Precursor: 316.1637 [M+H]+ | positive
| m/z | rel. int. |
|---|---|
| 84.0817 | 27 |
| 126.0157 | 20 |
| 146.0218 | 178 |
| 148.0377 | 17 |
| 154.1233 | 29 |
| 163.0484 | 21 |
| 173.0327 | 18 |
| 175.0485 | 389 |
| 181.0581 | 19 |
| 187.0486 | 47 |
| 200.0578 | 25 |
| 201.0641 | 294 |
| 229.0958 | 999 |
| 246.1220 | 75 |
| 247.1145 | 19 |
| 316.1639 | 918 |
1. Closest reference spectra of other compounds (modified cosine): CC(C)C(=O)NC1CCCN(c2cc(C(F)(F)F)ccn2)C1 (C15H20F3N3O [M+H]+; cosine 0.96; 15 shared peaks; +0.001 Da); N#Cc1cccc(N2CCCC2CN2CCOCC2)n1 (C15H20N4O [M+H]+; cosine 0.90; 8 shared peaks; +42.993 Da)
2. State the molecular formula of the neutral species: C15H20F3N3O
3. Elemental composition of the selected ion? C15H21F3N3O+
4. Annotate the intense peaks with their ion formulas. 229.0958 C11H12F3N2+; 201.0641 C9H8F3N2+; 175.0485 C7H6F3N2+
5. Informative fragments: 84.0817 = tetrahydropyridinium (piperidine type)
6. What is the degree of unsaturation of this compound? 6
7. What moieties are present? amide; pyridine; piperidine; trifluoromethyl
8. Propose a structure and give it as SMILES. c1cc(C(F)(F)F)cc(N2CCCC(NC(=O)CCC)C2)n1
9. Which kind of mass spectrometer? Bruker timsTOF Pro 2
10. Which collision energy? 20/40/60 eV combined
11. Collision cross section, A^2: 170.2
